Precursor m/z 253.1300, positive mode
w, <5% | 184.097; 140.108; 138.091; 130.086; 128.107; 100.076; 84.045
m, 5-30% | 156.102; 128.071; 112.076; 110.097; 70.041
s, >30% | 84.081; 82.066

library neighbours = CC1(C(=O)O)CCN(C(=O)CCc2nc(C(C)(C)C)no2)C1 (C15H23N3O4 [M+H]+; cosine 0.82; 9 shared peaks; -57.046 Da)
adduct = [M+H]+
formula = C11H16N4O3
smiles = CC(C(=O)N1CCCCC1C(=O)O)n1cncn1
instrument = Bruker timsTOF Pro 2
collision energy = 40 eV
